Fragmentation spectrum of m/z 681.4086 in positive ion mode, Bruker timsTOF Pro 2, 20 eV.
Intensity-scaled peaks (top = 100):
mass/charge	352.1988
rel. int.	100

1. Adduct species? [2M+Na]+
2. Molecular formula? C19H27N3O2
3. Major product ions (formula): 352.1988 C19H27N3NaO2+
